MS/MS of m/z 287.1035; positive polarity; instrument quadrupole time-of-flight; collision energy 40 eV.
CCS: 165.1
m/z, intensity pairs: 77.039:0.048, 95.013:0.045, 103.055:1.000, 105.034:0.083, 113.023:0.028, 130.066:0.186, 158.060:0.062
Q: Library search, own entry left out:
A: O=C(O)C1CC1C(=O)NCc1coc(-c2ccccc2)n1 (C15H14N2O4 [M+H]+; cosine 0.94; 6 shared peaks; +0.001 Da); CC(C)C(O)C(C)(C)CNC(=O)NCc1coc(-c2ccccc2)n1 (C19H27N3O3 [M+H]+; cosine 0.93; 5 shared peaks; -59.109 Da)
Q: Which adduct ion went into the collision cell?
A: [M+H]+
Q: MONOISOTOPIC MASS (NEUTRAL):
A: 286.0954
Q: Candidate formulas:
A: C7H16ClFN6O3 (+2.0 ppm), C15H14N2O4 (+3.0 ppm), C14H19ClO4 (-3.4 ppm), C12H18ClF3O2 (+5.2 ppm), C15H15ClN4 (-8.0 ppm); 39 CHNOPSFCl formulas within 10 ppm
Q: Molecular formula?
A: C15H14N2O4
Q: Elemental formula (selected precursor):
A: C15H15N2O4+
Q: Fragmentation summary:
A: 158.060 C10H8NO+, 130.066 C9H8N+, 95.013 C5H3O2+, 77.039 C6H5+
Q: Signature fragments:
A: 77.039 = phenyl
Q: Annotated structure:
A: O=C(O)C1(C(=O)NCc2coc(-c3ccccc3)n2)CC1
